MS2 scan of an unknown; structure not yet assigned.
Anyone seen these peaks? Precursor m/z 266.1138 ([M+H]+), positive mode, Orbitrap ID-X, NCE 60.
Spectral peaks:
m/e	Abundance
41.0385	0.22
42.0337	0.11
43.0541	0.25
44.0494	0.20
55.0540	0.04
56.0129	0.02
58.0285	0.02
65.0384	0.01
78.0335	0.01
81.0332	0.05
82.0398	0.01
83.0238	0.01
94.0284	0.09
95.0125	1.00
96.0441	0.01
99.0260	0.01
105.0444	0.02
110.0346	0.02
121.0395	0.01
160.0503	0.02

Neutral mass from [M+H]+: 266.1138 - 1.0073 = 265.1065 Da.
The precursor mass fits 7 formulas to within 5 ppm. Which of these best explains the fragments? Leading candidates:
C12H15N3O4 +1.0 ppm, 100%
C10H17F2N3OS +1.8 ppm, 50%
C9H16FN3O5 -3.3 ppm, 44%
C7H16ClN7O2 +4.2 ppm, 45%
Anyone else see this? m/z 95.0125 fits C5H3O2+ from C12H15N3O4 but nothing from C10H17F2N3OS.
Given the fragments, C12H15N3O4 is the most plausible formula (+1.0 ppm; RDBE 7).
Fragment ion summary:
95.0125 C5H3O2+, loss of C7H13N3O2
94.0284 C5H4NO+, loss of C7H12N2O3
81.0332 C5H5O+, loss of C7H11N3O3
44.0494 C2H6N+, loss of C10H10N2O4
43.0541 C3H7+, loss of C9H9N3O4
42.0337 C2H4N+, loss of C10H12N2O4
41.0385 C3H5+, loss of C9H11N3O4
Our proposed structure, CCCOCC(=O)NCc1noc(-c2ccco2)n1, matches the formula C12H15N3O4.
